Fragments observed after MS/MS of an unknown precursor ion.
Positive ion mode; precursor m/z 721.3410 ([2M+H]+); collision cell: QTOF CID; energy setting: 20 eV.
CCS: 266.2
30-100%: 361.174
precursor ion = C34H47F6N4O6+
formula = C17H23F3N2O3
rdbe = 6
name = 3-[(4-methoxyphenyl)methyl]-1-[3-(2,2,2-trifluoroethoxy)cyclohexyl]urea
smiles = COc1ccc(CNC(=O)NC2CCCC(OCC(F)(F)F)C2)cc1
